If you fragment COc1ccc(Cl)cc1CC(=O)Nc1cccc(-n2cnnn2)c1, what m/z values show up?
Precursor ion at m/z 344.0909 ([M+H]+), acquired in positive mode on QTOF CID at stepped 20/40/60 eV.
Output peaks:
80.0496 (48), 89.0386 (136, C7H5+), 90.0337 (37, C6H4N+), 91.0541 (73, C7H7+), 93.0572 (37, C6H7N+), 98.9998 (60, C5H4Cl+), 107.0606 (104), 117.0452 (87), 125.0157 (614, C7H6Cl+), 127.0311 (55, C7H8Cl+), 133.0638 (64, C9H9O+), 134.0719 (999), 155.0265 (609, C8H8ClO+), 344.0910 (71, C16H15ClN5O2+)
